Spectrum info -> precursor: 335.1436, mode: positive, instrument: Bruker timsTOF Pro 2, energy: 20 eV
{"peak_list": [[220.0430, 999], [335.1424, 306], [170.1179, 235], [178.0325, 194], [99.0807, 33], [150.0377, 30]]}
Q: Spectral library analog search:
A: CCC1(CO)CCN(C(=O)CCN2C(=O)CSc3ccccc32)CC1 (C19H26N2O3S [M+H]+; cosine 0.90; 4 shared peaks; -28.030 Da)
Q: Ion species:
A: [M+H]+
Q: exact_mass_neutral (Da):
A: 334.1351
Q: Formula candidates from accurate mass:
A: C12H25F3N2OS2 (+0.8 ppm), C17H22N2O3S (+3.6 ppm), C22H22OS (-8.4 ppm), C16H21F3O4 (-8.6 ppm); 61 CHNOPSFCl formulas within 10 ppm
Q: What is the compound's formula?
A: C17H22N2O3S
Q: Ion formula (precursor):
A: C17H23N2O3S+
Q: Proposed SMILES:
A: CC(NC(=O)CCN1C(=O)CSc2ccccc21)C1CCCO1
